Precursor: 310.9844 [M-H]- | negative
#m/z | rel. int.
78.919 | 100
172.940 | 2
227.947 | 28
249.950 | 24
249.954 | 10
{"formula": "C12H10BrFN2O2", "precursor_ion": "C12H9BrFN2O2-", "fragments": "249.954 C10H4BrFN2-, 227.947 C8H4BrFNO-, 78.919 Br-", "smiles": "Cc1cc(C(=O)NCc2cc(Br)ccc2F)on1", "instrument": "Bruker timsTOF Pro 2", "collision_energy": "stepped 20/40/60 eV", "ccs": "163.0"}
